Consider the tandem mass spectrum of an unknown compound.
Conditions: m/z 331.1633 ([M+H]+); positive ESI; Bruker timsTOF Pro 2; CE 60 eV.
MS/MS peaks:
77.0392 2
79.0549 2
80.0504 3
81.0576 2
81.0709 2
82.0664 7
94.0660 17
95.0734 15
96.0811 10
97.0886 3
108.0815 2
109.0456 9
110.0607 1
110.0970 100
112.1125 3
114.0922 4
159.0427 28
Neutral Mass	330.1555
Precursor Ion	C16H22F3N2O2+
Fragments	159.0427 C8H6F3+; 114.0922 C6H12NO+; 110.0970 C7H12N+; 96.0811 C6H10N+; 95.0734 C6H9N+; 82.0664 C5H8N+
Formula	C16H21F3N2O2
Rdbe	6
Groups	amide, alcohol, tertiary amine, benzene ring, piperidine, trifluoromethyl
Smiles	CN1CCCC(O)(CC(=O)NCc2ccc(C(F)(F)F)cc2)C1
